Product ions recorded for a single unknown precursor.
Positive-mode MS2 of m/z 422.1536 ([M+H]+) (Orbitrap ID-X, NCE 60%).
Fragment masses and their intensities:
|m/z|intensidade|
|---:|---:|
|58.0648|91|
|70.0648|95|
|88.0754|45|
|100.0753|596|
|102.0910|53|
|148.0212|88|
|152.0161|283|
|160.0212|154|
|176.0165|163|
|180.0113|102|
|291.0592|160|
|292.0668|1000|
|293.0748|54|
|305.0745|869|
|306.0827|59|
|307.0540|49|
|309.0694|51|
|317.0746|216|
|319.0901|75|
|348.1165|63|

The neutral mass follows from [M+H]+ as 422.1536 - 1.0073 = 421.1463 Da.
87 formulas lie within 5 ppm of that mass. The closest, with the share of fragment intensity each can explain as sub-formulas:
C14H25FN7O3PS +0.5 ppm, 100%
C17H22F3N3O6 +0.6 ppm, 100%
C23H23N3O3S +0.7 ppm, 100%
Tie-break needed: C23H23N3O3S = C17H22F3N3O6 on fragment coverage. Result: C23H23N3O3S (+0.7 ppm, RDBE 14).
Diagnostic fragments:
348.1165 C20H18N3OS+, loss of C3H6O2
319.0901 C19H15N2OS+, loss of C4H9NO2
317.0746 C19H13N2OS+, loss of C4H11NO2
305.0745 C18H13N2OS+, loss of C5H11NO2
292.0668 C17H12N2OS+, loss of C6H12NO2
291.0592 C17H11N2OS+, loss of C6H13NO2
100.0753 C5H10NO+, loss of C18H14N2O2S; methylene-morpholinium
70.0648 C4H8N+, loss of C19H16N2O3S
58.0648 C3H8N+, loss of C20H16N2O3S
Final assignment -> Foliglurax, C23H23N3O3S, ON=c1cc(-c2cc3sccc3cn2)oc2ccc(CCCN3CCOCC3)cc12
Closely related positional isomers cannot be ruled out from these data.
